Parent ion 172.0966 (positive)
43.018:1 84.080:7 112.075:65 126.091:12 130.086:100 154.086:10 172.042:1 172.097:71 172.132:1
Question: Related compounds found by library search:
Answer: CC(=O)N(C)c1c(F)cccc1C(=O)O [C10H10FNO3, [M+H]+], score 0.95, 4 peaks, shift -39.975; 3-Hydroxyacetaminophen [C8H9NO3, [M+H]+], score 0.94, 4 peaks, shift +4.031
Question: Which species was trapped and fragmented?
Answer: [M+H]+
Question: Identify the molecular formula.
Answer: C8H13NO3
Question: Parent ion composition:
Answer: C8H14NO3+
Question: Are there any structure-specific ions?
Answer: 84.080 = tetrahydropyridinium (piperidine type)
Question: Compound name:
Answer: 1-Acetylpiperidine-4-carboxylic acid
Question: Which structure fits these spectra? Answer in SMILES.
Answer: CC(=O)N1CCC(C(=O)O)CC1
Question: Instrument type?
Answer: Orbitrap ID-X
Question: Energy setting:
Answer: NCE 20%
